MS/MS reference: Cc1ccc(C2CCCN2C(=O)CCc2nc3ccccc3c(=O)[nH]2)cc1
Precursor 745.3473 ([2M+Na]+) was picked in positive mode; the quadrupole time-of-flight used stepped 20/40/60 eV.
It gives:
84.0800, int 51 = C5H10N+
162.1292, int 127 = C11H16N+
201.0682, int 92
228.0545, int 57
344.1374, int 43 = C19H19N3NaO2+
384.1679, int 999 = C22H23N3NaO2+
